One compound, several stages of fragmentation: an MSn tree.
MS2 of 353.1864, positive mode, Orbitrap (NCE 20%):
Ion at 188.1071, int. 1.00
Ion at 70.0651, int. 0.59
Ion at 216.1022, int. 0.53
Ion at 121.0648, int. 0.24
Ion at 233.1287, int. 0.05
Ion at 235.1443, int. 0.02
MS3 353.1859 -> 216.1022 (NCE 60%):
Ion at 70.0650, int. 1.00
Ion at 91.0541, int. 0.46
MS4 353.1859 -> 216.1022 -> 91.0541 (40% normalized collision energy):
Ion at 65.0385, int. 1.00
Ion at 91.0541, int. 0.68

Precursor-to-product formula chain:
C21H25N2O3+ -(C8H11NO)-> C13H14NO2+ -(C6H7NO2)-> C7H7+
adduct	[M+H]+
formula	C21H24N2O3
smiles	CC(NC(=O)C1CCCN1C(=O)Cc1ccccc1)c1cccc(O)c1
